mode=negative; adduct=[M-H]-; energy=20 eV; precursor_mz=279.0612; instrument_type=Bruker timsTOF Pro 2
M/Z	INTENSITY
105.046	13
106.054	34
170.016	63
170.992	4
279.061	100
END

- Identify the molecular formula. C13H13FN2O2S
- Any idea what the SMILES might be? Cc1ccnc(NS(=O)(=O)Cc2ccc(F)cc2)c1
